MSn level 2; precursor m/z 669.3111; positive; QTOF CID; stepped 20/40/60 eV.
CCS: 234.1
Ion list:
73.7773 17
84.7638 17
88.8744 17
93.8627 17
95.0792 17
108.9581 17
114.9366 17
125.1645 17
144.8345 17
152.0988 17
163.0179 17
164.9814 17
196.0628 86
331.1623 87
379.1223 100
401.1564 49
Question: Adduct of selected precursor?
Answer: [2M+H]+
Question: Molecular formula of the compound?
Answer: C17H22N2O5
Question: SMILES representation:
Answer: CC1(C)CN(C(=O)C2CC2)CCN1C(=O)c1ccoc1CC(=O)O
